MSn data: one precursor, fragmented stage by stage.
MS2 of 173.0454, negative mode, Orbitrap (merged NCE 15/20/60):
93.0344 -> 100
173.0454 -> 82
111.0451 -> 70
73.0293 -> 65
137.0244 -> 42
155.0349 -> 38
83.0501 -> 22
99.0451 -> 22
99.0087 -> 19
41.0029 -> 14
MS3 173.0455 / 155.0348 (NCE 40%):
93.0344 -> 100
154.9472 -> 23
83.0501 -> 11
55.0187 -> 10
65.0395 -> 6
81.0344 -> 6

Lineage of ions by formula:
C7H9O5-, minus H2O gives C7H7O4-
Question: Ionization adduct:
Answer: [M-H]-
Question: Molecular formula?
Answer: C7H10O5
Question: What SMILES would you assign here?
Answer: O=C(O)C1=CC(O)C(O)C(O)C1
Question: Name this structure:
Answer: shikimic acid
Question: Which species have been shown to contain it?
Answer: Prunus avium, Solanum lycopersicum, among others
